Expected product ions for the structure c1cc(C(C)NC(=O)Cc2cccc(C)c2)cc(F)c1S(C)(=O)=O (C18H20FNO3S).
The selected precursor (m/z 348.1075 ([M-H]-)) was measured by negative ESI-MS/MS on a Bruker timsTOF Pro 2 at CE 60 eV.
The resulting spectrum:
{"moz": [153.0013, 120.0246, 89.0399, 173.0065, 148.0214, 135.9992, 78.9851, 120.0282, 105.0717, 63.9620, 129.0234, 131.0506, 77.0407, 100.0179, 109.0444, 151.9935, 148.0294, 105.0344, 106.9956],
 "int": [100, 82, 81, 49, 28, 23, 19, 19, 14, 13, 10, 8, 7, 6, 6, 6, 5, 5, 4]}
Collision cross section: 183.1
